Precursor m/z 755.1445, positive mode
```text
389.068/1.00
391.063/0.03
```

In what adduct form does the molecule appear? [2M+Na]+
Neutral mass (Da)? 366.0787
Neutral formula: C18H14N4O3S
Note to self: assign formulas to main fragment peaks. 389.068 C18H14N4NaO3S+
Which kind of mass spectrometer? Bruker timsTOF Pro 2
CE: 20 eV
Collision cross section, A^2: 271.3
